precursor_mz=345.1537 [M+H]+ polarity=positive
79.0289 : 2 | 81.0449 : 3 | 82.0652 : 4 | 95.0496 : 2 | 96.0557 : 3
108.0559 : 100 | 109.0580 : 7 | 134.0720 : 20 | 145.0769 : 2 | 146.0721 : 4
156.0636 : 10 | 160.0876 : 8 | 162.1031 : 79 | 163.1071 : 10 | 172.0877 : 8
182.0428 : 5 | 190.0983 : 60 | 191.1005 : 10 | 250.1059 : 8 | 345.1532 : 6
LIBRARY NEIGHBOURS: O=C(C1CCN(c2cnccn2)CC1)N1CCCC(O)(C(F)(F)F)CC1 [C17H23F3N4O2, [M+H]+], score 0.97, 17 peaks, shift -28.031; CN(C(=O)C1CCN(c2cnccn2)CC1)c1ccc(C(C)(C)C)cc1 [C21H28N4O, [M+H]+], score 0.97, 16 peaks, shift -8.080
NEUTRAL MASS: 344.1460
FORMULA: C15H19F3N4O2
SMILES: O=C(C1CCN(c2cnccn2)CC1)N1CCC(O)(C(F)(F)F)C1
NAME: 1-[1-(pyrazin-2-yl)piperidine-4-carbonyl]-3-(trifluoromethyl)pyrrolidin-3-ol
INSTRUMENT: Bruker timsTOF Pro 2
COLLISION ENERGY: 40 eV
CCS: 176.1
